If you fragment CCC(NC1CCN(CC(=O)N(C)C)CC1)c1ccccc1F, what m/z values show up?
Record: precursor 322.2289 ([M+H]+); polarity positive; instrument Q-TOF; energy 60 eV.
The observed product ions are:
(83.030,67); (96.081,150); (109.045,1000)
CCS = 175.8
